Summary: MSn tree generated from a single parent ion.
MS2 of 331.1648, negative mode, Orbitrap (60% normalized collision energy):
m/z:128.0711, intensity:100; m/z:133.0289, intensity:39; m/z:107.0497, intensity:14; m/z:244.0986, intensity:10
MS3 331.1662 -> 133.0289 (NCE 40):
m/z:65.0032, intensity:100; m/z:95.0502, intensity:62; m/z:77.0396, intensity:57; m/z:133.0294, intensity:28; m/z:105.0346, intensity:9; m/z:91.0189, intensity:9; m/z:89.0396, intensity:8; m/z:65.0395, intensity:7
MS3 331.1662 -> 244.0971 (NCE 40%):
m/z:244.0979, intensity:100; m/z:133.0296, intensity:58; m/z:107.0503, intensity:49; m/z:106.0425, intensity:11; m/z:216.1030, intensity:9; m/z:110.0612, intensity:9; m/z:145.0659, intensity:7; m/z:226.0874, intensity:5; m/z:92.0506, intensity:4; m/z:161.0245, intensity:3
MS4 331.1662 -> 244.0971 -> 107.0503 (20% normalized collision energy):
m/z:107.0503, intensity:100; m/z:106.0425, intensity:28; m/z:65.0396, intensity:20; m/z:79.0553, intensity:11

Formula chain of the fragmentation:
C18H23N2O4- -(C10H18N2O2)-> C8H5O2-
C18H23N2O4- -(C4H9NO)-> C14H14NO3- -(C7H7NO2)-> C7H7O-
{"adduct": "[M-H]-", "formula": "C18H24N2O4", "smiles": "O=C(Cc1cccc(O)c1)N1CCC(C(=O)N2CCOCC2)CC1"}
